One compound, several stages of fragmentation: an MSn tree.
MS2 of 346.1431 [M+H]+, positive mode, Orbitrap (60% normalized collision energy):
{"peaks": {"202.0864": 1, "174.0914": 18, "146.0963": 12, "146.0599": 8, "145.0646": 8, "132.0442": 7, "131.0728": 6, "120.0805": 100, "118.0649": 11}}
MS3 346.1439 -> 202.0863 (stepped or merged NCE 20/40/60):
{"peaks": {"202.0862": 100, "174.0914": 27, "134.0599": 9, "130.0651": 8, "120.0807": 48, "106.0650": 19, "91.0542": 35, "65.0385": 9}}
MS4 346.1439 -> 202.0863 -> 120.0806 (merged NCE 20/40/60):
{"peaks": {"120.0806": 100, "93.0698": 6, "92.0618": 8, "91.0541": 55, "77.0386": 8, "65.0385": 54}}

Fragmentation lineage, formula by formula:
C22H20NO3+ -(C10H8O)-> C12H12NO2+ -(C4H2O2)-> C8H10N+
formula: C22H19NO3
smiles: c1cc(C)ccc1N1CC(C(=O)Oc2cccc3ccccc23)CC1=O
